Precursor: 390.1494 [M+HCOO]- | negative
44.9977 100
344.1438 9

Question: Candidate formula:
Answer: C18H23N3O2S
Question: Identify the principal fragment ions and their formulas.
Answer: 344.1438 C18H22N3O2S-
Question: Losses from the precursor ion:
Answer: CH2O2 (formic acid from the adduct) to 344.1438
Question: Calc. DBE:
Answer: 9
Question: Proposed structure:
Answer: CC(=O)N(C)C1CCN(C(=O)NCc2csc3ccccc23)CC1
Question: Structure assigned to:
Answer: N-[(1-benzothiophen-3-yl)methyl]-4-(N-methylacetamido)piperidine-1-carboxamide
Question: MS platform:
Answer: Orbitrap ID-X
Question: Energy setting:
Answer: NCE 15%
